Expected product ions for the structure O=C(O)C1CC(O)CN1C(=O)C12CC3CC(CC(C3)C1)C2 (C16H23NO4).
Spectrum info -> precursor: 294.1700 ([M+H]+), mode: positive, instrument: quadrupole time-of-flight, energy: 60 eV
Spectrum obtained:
77.0393|14
79.0550|23 C6H7+
81.0706|8 C6H9+
91.0545|11
93.0701|32 C7H9+
105.0703|2
107.0858|21 C8H11+
135.1172|100 C10H15+
